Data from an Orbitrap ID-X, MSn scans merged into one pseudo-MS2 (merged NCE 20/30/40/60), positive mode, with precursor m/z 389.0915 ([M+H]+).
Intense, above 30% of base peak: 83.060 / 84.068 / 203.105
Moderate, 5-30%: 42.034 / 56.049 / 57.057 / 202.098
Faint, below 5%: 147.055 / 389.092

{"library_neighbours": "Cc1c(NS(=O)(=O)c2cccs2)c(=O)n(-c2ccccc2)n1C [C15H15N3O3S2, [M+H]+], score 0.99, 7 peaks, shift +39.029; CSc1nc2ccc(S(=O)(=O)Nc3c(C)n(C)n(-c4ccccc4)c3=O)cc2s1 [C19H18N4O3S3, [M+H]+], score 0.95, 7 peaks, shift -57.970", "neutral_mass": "388.0841", "formula": "C17H16N4O5S", "fragments": "202.098 C11H12N3O+, 84.068 C4H8N2+, 83.060 C4H7N2+", "groups": "nitro, sulfonamide, benzene ring, pyrazole", "smiles": "Cc1c(NS(=O)(=O)c2ccccc2[N+](=O)[O-])c(=O)n(-c2ccccc2)n1C"}
